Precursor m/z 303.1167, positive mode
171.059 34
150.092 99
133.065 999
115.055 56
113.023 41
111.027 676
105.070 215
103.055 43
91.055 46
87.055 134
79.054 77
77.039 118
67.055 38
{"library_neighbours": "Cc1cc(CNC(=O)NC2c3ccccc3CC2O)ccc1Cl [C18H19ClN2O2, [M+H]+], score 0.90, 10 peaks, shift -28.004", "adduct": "[M+H]+", "formula": "C16H18N2O2S", "fragments": "150.092 C9H12NO+; 133.065 C9H9O+; 115.055 C9H7+; 111.027 C6H7S+; 105.070 C8H9+; 87.055 C3H7N2O+; 79.054 C6H7+; 77.039 C6H5+", "smiles": "c1ccsc1C(C)NC(=O)NC1c2ccccc2CC1O", "instrument": "Bruker timsTOF Pro 2", "collision_energy": "stepped 20/40/60 eV", "ccs": "164.3"}
